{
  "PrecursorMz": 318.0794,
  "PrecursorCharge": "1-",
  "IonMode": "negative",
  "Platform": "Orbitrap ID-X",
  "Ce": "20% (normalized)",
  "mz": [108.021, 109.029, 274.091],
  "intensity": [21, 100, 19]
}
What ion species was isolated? [M-H]-. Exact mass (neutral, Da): 319.0878. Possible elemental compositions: C17H18FNS2 (+0.6 ppm), C8H16ClF2N5O4 (+2.5 ppm), C16H17NO4S (-3.6 ppm); 31 CHNOPSFCl formulas within 5 ppm. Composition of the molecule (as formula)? C16H17NO4S. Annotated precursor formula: C16H16NO4S-. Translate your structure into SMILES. CN(CC1COc2ccccc2O1)C(C(=O)O)c1ccsc1.
